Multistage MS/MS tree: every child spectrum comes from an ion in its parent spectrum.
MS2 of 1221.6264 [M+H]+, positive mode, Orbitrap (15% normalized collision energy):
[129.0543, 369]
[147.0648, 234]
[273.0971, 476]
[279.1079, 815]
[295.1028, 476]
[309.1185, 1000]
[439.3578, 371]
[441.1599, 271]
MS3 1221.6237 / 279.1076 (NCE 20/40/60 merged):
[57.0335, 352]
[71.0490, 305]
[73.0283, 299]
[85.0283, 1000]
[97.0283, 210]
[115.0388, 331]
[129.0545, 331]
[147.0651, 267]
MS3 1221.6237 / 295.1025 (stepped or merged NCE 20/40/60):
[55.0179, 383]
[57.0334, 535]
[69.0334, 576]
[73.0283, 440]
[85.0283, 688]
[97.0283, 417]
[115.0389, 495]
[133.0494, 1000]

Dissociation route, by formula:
C59H97O26+, minus C48H78O18 gives C11H19O8+
C59H97O26+, minus C48H78O17 gives C11H19O9+
1. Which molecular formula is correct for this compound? C59H96O26
2. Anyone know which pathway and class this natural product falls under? Terpenoids / Triterpenoids
3. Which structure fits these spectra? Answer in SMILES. CC1OC(OC2C(CO)OC(OCC3OC(OC(=O)C45CCC(C)(C)CC4C4=CCC6C7(C)CCC(OC8OCC(O)C(O)C8OC8OC(CO)C(O)C(O)C8O)C(C)(C)C7CCC6(C)C4(C)CC5)C(O)C(O)C3O)C(O)C2O)C(O)C(O)C1O
4. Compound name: Ciwujianoside A1
5. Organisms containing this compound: Eleutherococcus senticosus, Anemone flaccida, Caulophyllum thalictroides
